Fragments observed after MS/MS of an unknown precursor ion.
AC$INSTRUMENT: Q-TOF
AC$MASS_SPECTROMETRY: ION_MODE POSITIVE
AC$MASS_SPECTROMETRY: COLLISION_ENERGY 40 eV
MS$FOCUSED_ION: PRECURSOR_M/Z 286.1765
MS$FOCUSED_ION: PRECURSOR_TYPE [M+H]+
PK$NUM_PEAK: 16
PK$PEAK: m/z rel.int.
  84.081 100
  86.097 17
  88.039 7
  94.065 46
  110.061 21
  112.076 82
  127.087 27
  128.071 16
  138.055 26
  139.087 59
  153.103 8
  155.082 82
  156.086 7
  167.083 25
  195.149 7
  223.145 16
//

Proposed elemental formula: C13H23N3O4
Structure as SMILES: CC(C)CC(NC(=O)C1CCCN(C(N)=O)C1)C(=O)O
